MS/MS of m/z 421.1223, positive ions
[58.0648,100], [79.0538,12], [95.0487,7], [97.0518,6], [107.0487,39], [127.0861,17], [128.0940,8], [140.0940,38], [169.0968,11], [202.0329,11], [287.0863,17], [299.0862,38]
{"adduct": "[M+H]+", "neutral_mass": "420.1155", "formula": "C20H21FN2O5S", "rdbe": "11", "smiles": "O=C(COc1ccccc1)N1CC2CN(S(=O)(=O)c3ccc(F)cc3)CC(C1)O2", "instrument": "Orbitrap ID-X", "collision_energy": "NCE 45"}
